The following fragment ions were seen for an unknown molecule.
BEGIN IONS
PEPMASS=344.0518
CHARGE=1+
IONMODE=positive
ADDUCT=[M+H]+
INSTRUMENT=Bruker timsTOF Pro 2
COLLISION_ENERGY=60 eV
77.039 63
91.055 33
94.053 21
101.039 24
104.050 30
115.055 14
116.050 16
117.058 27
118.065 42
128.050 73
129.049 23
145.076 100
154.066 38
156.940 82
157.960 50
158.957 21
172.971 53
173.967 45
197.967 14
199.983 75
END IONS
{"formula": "C15H14BrN5", "smiles": "N#Cc1ccccc1N1CCN(c2ncc(Br)cn2)CC1"}
